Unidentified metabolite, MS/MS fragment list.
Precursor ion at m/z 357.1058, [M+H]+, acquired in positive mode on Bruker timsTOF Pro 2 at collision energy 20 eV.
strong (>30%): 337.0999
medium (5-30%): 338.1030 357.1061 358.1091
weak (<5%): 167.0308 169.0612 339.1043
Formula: C16H15F3N2O4
Identify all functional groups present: ester, benzene ring, pyrimidine, trifluoromethyl
Structure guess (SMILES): Cn1c(COC(=O)Cc2cccc(C(F)(F)F)c2)cc(=O)n(C)c1=O
Name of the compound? (1,3-dimethyl-2,6-dioxo-1,2,3,6-tetrahydropyrimidin-4-yl)methyl 2-[3-(trifluoromethyl)phenyl]acetate
